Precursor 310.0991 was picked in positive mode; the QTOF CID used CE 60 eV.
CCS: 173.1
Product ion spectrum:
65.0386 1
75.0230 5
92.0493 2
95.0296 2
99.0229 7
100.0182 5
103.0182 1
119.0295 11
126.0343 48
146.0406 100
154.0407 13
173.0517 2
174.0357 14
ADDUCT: [M+H]+
FORMULA: C17H12FN3O2
GROUPS: amide, benzene ring, pyridine, aryl fluoride
SMILES: NC(=O)c1cccc(NC(=O)c2cc(F)cc3cccnc23)c1
